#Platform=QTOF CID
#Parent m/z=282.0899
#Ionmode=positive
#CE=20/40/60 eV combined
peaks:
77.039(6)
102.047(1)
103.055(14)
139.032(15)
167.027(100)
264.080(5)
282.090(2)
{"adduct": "[M+H]+", "neutral_mass": "281.0819", "candidate_formulas": "C9H13F2N3O5 (+1.1 ppm), C14H16ClNO3 (+2.7 ppm), C12H12F5NO (-4.6 ppm), C10H14F3N3OS (+5.9 ppm); 35 CHNOPSFCl formulas within 10 ppm", "formula": "C14H16ClNO3", "diagnostic_ions": "77.039 = phenyl", "smiles": "Cc1cc(Cl)c(C(=O)NC2CC(C(=O)O)C2)cc1C"}
